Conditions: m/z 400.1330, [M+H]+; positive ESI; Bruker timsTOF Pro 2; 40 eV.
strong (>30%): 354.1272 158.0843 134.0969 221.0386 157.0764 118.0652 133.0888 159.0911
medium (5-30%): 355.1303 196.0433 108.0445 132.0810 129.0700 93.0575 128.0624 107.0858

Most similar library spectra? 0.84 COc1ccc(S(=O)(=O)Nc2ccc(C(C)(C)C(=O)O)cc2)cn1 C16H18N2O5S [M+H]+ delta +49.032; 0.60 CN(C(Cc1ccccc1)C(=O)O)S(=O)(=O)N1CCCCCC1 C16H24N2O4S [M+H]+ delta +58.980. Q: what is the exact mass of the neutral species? 399.1253. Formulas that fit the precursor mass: C20H21N3O4S (+1.1 ppm), C12H21Cl2F2N9 (-2.0 ppm), C15H19ClF5N5 (+2.0 ppm), C17H28ClF2NOS2 (-2.9 ppm), C12H25F4N3O3S2 (-4.1 ppm); 147 CHNOPSFCl formulas within 10 ppm. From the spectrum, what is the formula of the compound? C20H21N3O4S. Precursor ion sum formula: C20H22N3O4S+. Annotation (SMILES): Cc1ccc(-n2cc(S(=O)(=O)Nc3ccc(C(C)(C)C(=O)O)cc3)cn2)cc1.
